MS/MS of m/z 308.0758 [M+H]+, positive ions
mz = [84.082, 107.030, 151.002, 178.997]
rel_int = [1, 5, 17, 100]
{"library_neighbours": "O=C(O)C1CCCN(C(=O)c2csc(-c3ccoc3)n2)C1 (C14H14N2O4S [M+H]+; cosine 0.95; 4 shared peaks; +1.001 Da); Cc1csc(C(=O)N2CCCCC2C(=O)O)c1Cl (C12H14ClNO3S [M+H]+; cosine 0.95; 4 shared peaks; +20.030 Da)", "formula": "C15H14FNO3S", "smiles": "O=C(O)C1CCCN(C(=O)c2cc3cc(F)ccc3s2)C1", "instrument": "Bruker timsTOF Pro 2", "collision_energy": "40 eV", "ccs": "166.1"}
